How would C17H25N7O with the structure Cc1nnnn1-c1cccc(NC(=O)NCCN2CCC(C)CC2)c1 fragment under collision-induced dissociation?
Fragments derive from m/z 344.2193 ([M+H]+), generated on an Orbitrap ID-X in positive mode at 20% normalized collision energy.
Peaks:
(126.1277; 0.362) C8H16N+,
(143.1544; 1.000) C8H19N2+,
(148.0871; 0.036) C8H10N3+,
(169.1338; 0.335) C9H17N2O+,
(174.0665; 0.081) C9H8N3O+,
(217.1088; 0.852),
(316.2138; 0.152),
(344.2195; 0.055) C17H26N7O+
